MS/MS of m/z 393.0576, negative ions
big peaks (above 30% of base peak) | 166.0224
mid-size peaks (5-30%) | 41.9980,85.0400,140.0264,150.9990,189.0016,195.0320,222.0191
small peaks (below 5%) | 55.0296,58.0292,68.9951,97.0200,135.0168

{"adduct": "[M+HCOO]-", "neutral_mass": "348.0601", "formula": "C13H12ClF3N4O2", "groups": "amide; benzene ring; trifluoromethyl; aryl chloride", "smiles": "Cc1ccc(NC(=O)Cn2nc(C(F)(F)F)n(C)c2=O)cc1Cl", "instrument": "Orbitrap ID-X", "collision_energy": "NCE 60"}
